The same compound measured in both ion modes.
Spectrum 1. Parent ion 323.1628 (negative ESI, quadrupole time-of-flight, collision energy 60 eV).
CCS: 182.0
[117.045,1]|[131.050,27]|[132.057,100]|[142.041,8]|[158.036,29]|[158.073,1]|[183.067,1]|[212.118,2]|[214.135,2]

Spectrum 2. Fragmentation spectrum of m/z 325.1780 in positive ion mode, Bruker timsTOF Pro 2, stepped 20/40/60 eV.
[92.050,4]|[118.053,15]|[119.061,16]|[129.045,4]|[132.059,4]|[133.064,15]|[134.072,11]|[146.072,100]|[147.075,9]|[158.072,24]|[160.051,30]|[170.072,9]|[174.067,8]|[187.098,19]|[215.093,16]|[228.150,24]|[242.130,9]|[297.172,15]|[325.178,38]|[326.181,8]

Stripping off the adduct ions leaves 324.1701 from 323.1628 as [M-H]-; 324.1707 from 325.1780 as [M+H]+.
formula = C17H20N6O
fragments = from the [M+H]+ precursor, 228.150 C14H18N3+; 160.051 C8H6N3O+; 158.072 C9H8N3+; 146.072 C8H8N3+; 119.061 C7H7N2+
name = N-(1-cyclohexyl-1H-1,3-benzodiazol-2-yl)-2-(1H-1,2,3-triazol-1-yl)acetamide
smiles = O=C(Cn1ccnn1)Nc1nc2ccccc2n1C1CCCCC1
